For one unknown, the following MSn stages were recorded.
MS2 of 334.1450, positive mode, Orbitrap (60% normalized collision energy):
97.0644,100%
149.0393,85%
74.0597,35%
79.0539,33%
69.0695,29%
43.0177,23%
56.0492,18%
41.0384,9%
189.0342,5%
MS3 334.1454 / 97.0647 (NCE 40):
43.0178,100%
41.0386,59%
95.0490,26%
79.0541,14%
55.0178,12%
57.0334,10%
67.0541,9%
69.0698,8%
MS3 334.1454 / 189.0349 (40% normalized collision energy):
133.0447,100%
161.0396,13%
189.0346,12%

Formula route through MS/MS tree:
C18H21FNO4+, minus C12H12FNO3 gives C6H9O+
C18H21FNO4+, minus C7H15NO2 gives C11H6FO2+
How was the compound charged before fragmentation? [M+H]+. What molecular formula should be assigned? C18H20FNO4. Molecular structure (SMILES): O=C(Cc1coc2cc(F)ccc12)N1CCOC2(CCCOC2)C1.
